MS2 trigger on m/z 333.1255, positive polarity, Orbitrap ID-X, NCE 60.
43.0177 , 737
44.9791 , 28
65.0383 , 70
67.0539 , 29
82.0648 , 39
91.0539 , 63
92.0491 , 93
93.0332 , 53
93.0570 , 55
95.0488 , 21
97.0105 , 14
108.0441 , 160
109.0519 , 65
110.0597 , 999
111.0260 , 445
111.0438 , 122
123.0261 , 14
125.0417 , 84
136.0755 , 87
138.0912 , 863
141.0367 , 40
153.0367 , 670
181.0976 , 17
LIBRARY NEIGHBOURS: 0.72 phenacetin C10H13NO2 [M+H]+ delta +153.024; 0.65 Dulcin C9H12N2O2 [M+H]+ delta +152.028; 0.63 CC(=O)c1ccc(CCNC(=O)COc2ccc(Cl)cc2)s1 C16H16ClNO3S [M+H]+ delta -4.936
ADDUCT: [M+H]+
FORMULA: C17H20N2O3S
FRAGMENTS: 153.0367 C8H9OS+; 138.0912 C8H12NO+; 111.0260 C6H7S+; 110.0597 C6H8NO+; 43.0177 C2H3O+
SMILES: N(CCc1ccc(C(C)=O)s1)C(=O)Nc1ccc(OCC)cc1
